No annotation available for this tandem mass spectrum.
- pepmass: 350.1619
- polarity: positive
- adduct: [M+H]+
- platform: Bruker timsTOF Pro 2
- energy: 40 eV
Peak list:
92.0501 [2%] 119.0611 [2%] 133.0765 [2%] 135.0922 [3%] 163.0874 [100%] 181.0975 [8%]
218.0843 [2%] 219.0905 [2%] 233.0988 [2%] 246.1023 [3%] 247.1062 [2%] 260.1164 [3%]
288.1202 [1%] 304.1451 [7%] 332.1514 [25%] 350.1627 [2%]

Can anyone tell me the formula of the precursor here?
C19H20N5O2+
Main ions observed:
332.1514 C19H18N5O+, 163.0874 C9H11N2O+
What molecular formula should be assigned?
C19H19N5O2
Which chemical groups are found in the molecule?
amide, benzene ring, pyridine, morpholine, pyrazole
Structure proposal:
n1[nH]cc(NC(=O)c2cc(N3CCOCC3)ccn2)c1-c1ccccc1
